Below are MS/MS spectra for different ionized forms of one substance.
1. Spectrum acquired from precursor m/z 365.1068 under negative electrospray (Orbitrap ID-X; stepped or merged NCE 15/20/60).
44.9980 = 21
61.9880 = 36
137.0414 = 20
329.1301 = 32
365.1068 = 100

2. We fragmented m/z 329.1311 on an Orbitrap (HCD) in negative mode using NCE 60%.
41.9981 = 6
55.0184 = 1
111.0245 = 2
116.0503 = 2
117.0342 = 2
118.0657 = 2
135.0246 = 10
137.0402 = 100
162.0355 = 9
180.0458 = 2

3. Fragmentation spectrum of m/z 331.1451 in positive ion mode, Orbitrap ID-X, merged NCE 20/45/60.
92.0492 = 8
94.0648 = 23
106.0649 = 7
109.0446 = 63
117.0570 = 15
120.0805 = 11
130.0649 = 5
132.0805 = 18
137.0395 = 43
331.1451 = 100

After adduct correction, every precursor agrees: 330.1374 from 365.1068 as [M+Cl]-; 330.1384 from 329.1311 as [M-H]-; 330.1378 from 331.1451 as [M+H]+.
Question: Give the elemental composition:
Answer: C18H19FN2O3
Question: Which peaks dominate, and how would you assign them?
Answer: from the [M+H]+ precursor, 137.0395 C8H6FO+; 132.0805 C9H10N+; 117.0570 C8H7N+; 109.0446 C7H6F+; 94.0648 C6H8N+
Question: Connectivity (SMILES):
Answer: O=C(NCC(CO)Cc1cccnc1)C1Cc2cc(F)ccc2O1
